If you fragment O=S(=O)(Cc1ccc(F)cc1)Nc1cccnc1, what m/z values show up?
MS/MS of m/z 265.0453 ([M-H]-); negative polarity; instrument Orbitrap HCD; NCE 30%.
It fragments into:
**+++, >30%** 155.9993 [C5H4N2O2S-]; 92.0375 [C5H4N2-]
**++, 5-30%** 265.0446 [C12H10FN2O2S-]
**+, <5%** 201.0826; 91.0297 [C5H3N2-]
